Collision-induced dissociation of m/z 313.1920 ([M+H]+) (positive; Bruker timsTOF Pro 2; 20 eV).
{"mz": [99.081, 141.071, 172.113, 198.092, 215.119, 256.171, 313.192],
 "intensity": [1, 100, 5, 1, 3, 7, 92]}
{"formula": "C19H24N2O2", "name": "1-methyl-1-[(naphthalen-2-yl)methyl]-3-[1-(oxolan-2-yl)ethyl]urea", "smiles": "O=C(NC(C)C1CCCO1)N(C)Cc1ccc2ccccc2c1"}
